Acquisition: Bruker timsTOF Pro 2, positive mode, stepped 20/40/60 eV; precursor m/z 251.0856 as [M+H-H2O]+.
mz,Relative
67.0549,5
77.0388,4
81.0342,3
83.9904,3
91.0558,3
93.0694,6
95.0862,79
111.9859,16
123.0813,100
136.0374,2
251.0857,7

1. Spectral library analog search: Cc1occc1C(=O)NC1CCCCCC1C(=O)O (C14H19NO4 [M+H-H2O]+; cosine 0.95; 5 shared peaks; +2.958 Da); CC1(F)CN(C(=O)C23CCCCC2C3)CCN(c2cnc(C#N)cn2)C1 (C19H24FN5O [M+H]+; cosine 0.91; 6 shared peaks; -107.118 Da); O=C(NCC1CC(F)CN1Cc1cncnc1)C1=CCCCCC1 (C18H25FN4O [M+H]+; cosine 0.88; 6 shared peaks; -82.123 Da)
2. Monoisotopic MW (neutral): 268.0882
3. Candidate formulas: C12H16N2O3S (+2.7 ppm), C8H15F2N4O2P (-4.4 ppm), C10H13FN6S (-6.5 ppm), C9H20N2O3S2 (-9.9 ppm); 29 CHNOPSFCl formulas within 10 ppm
4. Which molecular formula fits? C12H16N2O3S
5. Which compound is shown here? 2-(1,3-thiazole-4-amido)cycloheptane-1-carboxylic acid
6. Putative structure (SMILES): O=C(NC1CCCCCC1C(=O)O)c1cscn1
